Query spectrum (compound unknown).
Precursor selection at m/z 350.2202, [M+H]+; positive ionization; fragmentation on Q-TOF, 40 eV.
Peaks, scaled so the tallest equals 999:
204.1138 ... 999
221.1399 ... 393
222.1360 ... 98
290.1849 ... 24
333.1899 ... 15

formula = C17H27N5O3
smiles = c1c(C2CCCN(C(C)C(=O)NCC3CCCO3)C2)n[nH]c1C(N)=O
